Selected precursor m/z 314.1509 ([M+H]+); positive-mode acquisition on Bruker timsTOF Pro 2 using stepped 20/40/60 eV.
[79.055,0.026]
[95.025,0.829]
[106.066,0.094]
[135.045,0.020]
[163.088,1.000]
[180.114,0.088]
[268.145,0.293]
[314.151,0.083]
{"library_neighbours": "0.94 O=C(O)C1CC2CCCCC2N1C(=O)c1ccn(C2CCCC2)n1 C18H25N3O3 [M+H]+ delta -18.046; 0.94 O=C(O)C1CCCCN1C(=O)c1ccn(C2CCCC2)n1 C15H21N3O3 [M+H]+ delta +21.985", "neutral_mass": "313.1426", "candidate_formulas": "C14H20FN3O4 (-0.5 ppm), C8H21FN7O3P (+2.8 ppm), C17H19N3O3 (+3.1 ppm), C13H23F3NO2P (+5.7 ppm), C12H19F4N3O2 (+7.3 ppm); 34 CHNOPSFCl formulas within 10 ppm", "formula": "C17H19N3O3", "fragments": "268.145 C16H18N3O+, 180.114 C9H14N3O+, 163.088 C9H11N2O+, 106.066 C7H8N+, 95.025 C4H3N2O+", "neutral_losses": "CH2O2 (formic acid (or H2O + CO)) to 268.145", "rdbe": "10", "groups": "carboxylic acid; amide; benzene ring; pyrazole", "smiles": "C(=O)(O)C(NC(=O)c1ccn(C2CCCC2)n1)c1ccccc1"}
